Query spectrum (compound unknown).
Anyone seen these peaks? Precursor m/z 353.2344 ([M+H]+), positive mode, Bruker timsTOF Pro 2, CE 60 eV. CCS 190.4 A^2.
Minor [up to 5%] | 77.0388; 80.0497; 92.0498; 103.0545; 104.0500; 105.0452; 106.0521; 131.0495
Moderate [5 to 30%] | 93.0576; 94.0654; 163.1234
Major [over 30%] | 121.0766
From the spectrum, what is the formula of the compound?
C21H28N4O
Predicted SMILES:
c1cccc(C2CC(=O)NCCN2Cc2ccc(N(C)C(C)C)nc2)c1
